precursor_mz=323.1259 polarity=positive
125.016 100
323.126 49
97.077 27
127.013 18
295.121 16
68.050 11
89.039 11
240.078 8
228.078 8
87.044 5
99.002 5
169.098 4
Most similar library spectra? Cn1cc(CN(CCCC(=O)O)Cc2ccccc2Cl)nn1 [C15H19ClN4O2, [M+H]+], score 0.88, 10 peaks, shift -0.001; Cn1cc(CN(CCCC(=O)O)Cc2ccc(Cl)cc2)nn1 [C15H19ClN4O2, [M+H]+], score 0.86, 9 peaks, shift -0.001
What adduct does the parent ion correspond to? [M+H]+
Predicted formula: C15H19ClN4O2
RDB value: 8
Output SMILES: Cn1cc(CN(CCCC(=O)O)Cc2cccc(Cl)c2)nn1
MS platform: Bruker timsTOF Pro 2
Which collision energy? 20/40/60 eV combined
Collision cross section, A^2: 171.6
